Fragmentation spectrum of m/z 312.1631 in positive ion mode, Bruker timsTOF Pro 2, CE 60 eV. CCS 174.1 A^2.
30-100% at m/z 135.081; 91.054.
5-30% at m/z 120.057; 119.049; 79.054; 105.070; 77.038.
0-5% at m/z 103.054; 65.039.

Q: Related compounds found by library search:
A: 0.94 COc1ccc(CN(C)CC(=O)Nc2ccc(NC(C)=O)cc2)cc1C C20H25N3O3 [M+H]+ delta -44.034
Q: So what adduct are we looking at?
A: [M+H]+
Q: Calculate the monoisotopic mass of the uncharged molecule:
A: 311.1555
Q: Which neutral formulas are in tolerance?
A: C14H19F2N5O (+0.2 ppm), C16H25NO3S (+1.0 ppm), C14H27F2NS2 (+1.7 ppm), C13H23F2NO5 (+4.5 ppm), C13H24ClF2N3O (-5.7 ppm); 25 CHNOPSFCl formulas within 10 ppm
Q: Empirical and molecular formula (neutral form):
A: C16H25NO3S
Q: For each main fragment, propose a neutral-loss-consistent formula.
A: 135.081 C9H11O+; 120.057 C8H8O+; 119.049 C8H7O+; 91.054 C7H7+; 79.054 C6H7+
Q: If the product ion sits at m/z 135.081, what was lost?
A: C7H15NO2S
Q: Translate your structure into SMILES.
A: COc1ccc(CN2CCC(C)(C)S(=O)(=O)CC2)cc1C
